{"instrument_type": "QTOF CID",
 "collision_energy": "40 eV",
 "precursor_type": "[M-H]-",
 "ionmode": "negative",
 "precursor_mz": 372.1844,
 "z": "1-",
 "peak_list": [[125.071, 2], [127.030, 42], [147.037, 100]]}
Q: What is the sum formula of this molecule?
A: C19H24FN5O2
Q: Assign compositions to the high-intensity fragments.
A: 147.037 C8H4FN2-, 127.030 C8H3N2-
Q: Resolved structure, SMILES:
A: CC(C)(C)NC(=O)N1CCC(NC(=O)c2cc3nccnc3cc2F)CC1
Q: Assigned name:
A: N-[1-(tert-butylcarbamoyl)piperidin-4-yl]-7-fluoroquinoxaline-6-carboxamide
